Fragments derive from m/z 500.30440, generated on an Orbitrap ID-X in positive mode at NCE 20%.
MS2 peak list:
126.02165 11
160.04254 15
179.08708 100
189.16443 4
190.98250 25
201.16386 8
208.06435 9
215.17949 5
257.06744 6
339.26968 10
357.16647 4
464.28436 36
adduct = [M+H]+
fragments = 464.28436 C26H42NO4S+, 339.26968 C24H35O+, 208.06435 C7H14NO4S+, 160.04254 C6H10NO2S+, 126.02165 C2H8NO3S+
formula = C26H45NO6S
rdbe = 5
class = Steroids and steroid derivatives / Bile acids, alcohols and derivatives
groups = amide; alcohol; sulfonic acid; steroid-type tetracycle
smiles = C1(C(C)CCC(=O)NCCS(=O)(=O)O)CCC2C3C(O)CC4CC(O)CCC4(C)C3CCC12C
main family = Hominidae
